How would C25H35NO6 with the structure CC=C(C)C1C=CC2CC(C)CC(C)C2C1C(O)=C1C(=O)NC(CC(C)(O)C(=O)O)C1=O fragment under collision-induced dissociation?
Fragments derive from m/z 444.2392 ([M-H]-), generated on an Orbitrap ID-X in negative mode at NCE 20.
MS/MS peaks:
444.2375 999 C25H34NO6-
426.2269 89 C25H32NO5-
400.2477 92 C24H34NO4-
340.1902 22 C21H26NO3-
158.0460 57 C6H8NO4-
138.0561 44 C7H8NO2-
87.0087 280 C3H3O3-
